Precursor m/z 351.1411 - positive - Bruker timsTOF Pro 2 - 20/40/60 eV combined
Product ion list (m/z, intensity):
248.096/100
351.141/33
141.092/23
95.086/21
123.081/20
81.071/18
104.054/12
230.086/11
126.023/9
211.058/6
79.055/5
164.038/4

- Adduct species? [M+H]+
- what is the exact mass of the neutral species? 350.1334
- Formula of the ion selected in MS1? C14H27N2O4S2+
- Determine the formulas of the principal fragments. 248.096 C10H18NO4S+, 230.086 C10H16NO3S+, 141.092 C8H13O2+, 123.081 C8H11O+, 104.054 C4H10NS+, 95.086 C7H11+, 81.071 C6H9+, 79.055 C6H7+
- The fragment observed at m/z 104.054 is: C4H10NS+
- Which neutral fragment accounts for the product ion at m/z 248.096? C4H9NS
- What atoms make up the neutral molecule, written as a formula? C14H26N2O4S2
- What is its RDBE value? 3
- Groups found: amide, sulfonamide, thioether
- Write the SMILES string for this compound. CC1CCC(CCC(=O)NCCS(=O)(=O)N2CCSCC2)O1
